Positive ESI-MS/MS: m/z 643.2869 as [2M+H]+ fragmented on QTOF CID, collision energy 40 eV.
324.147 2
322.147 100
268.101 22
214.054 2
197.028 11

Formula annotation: C17H23NO3S
Main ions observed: 322.147 C17H24NO3S+; 268.101 C13H18NO3S+; 197.028 C9H9O3S+
Connectivity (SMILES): Cc1ccc(C(=O)N(C2CCC2)C2CCC2)cc1S(C)(=O)=O
